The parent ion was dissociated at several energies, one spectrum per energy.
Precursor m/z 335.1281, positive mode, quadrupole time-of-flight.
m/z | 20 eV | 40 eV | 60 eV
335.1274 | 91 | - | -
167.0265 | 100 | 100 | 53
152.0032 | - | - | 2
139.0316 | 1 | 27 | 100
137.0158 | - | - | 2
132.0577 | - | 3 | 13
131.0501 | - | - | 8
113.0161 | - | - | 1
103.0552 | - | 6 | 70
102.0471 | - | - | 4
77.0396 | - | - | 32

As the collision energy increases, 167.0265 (C9H8ClO+) gives way to 139.0316 (C8H8Cl+) as the dominant ion.
ADDUCT	[M+H]+
FRAGMENTS	167.0265 C9H8ClO+; 139.0316 C8H8Cl+; 103.0552 C8H7+; 77.0396 C6H5+
FORMULA	C16H19ClN4O2
SMILES	C1(O)(Cn2ccnn2)CCN(Cc2cc(Cl)cc3c2OCC3)C1
